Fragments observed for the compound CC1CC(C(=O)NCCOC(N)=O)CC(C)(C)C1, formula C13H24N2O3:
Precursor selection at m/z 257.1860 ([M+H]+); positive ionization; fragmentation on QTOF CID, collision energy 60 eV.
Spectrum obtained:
INTENSE:
69.0699 [C5H9+] 72.0447 [C3H6NO+] 83.0855 [C6H11+] 196.1698 [C12H22NO+]
MODERATE:
81.0709 [C6H9+] 82.0661 [C5H8N+] 83.0496 [C5H7O+] 88.0395 [C3H6NO2+] 91.0539 [C7H7+] 95.0864 [C7H11+] 98.0594 [C5H8NO+] 138.0924 [C8H12NO+]
